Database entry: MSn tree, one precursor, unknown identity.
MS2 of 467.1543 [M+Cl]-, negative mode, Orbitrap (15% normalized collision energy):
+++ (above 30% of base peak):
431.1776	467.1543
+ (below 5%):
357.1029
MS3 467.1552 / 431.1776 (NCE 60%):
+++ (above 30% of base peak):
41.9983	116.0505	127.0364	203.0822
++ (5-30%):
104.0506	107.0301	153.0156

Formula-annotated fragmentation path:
C23H26ClF2N2O4-, minus ClH gives C23H25F2N2O4-
So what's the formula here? C23H26F2N2O4. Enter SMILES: CC(NC(=O)Cc1cc(F)cc(F)c1)C(=O)NC(C(=O)OC(C)(C)C)c1ccccc1. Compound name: dapt.
